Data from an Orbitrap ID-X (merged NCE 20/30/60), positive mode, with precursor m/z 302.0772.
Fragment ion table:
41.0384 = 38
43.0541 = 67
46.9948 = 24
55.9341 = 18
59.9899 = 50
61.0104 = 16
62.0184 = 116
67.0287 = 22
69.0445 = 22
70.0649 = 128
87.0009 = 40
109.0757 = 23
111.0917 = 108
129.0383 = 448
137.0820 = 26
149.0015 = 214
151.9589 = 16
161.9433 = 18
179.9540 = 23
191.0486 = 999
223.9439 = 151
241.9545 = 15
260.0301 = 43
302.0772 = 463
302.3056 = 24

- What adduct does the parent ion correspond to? [M+H]+
- Suggest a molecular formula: C12H13F2N3O2S
- Give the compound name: N-(3,4-difluorophenyl)-1-(propan-2-yl)-1H-imidazole-4-sulfonamide
- Proposed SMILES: CC(C)n1cnc(S(=O)(=O)Nc2ccc(F)c(F)c2)c1
